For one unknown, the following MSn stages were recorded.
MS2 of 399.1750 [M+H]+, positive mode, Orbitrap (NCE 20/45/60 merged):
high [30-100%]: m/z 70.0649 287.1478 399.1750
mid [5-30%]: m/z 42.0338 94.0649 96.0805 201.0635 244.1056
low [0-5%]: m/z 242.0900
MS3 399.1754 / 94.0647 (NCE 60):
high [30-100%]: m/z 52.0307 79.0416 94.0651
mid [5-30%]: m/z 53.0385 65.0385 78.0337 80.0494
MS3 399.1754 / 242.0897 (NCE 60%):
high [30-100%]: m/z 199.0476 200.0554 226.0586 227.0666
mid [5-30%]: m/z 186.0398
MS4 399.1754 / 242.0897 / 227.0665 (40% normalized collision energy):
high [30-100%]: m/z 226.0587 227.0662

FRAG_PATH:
C17H22F3N6O2+, minus C11H14F3N5O2 gives C6H8N+
C17H22F3N6O2+, minus C6H11N3O2 gives C11H11F3N3+, minus CH3 gives C10H8F3N3+
Formula: C17H21F3N6O2
Smiles: C1CC(c2nc(C(F)(F)F)n3c2CNCC3)CCN1CC(=O)Nc1ccon1
